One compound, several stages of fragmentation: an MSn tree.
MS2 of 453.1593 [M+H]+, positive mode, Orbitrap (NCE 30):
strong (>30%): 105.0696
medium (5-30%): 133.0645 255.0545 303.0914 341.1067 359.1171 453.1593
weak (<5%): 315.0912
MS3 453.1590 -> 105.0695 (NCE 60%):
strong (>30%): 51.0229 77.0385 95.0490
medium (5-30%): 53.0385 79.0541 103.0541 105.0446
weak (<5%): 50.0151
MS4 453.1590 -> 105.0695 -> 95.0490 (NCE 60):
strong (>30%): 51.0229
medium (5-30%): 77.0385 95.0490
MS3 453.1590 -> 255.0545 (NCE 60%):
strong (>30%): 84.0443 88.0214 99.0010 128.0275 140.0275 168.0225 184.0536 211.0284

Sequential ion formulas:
C23H25N4O4S+ -(C15H16N4O4S)-> C8H9+
C23H25N4O4S+ -(C14H14O)-> C9H11N4O3S+
Question: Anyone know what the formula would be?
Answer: C23H24N4O4S
Question: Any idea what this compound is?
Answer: 7-(2-hydroxy-3-phenoxypropyl)-3-methyl-8-[(2-phenylethyl)sulfanyl]-3,7-dihydro-1H-purine-2,6-dione
Question: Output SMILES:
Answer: Cn1c(=O)[nH]c(=O)c2c1nc(SCCc1ccccc1)n2CC(O)COc1ccccc1
